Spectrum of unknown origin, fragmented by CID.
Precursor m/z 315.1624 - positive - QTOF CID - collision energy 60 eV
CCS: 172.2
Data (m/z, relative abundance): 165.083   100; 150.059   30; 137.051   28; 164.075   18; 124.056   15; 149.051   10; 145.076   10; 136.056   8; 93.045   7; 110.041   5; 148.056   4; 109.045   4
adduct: [M+H]+
formula: C17H19FN4O
groups: amide, aniline nitrogen, benzene ring, aryl fluoride
smiles: CCCN1CCN(C(=O)c2cnc(C)cn2)c2cc(F)ccc21
